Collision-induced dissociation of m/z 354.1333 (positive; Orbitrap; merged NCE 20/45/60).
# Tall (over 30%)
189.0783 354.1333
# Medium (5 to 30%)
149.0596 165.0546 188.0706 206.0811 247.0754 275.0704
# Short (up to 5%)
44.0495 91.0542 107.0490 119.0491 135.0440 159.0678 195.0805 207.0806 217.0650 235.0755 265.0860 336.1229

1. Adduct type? [M]+
2. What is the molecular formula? C20H20NO5+
3. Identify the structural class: Protoberberine alkaloids and derivatives
4. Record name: Hydroprotopine
5. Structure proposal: C[N+]12CCc3cc4c(cc3C1(O)Cc1ccc3c(c1C2)OCO3)OCO4
